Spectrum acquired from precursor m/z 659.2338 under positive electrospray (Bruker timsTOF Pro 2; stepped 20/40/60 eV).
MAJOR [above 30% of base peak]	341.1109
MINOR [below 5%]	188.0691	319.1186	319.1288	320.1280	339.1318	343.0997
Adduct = [2M+Na]+
Neutral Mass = 318.1216
Formula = C16H18N2O5
Smiles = C1C(C(=O)O)OCCN1C(=O)c1cccc(N2CCCC2=O)c1
